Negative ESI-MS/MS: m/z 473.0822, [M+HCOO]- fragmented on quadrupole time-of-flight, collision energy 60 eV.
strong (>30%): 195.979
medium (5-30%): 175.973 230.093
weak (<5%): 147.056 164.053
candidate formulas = C18H16ClF3N4O3 (-5.4 ppm), C17H18F6N2S2 (+5.7 ppm), C21H24Cl2FO2P (-8.2 ppm); 314 CHNOPSFCl formulas within 10 ppm
formula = C18H16ClF3N4O3
fragments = 195.979 C6H2ClF3NO-
groups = amide, pyridine, trifluoromethyl, aryl chloride
smiles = Clc1cc(C(F)(F)F)cnc1OCCNC(=O)c1ccnc(NC(=O)C2CC2)c1
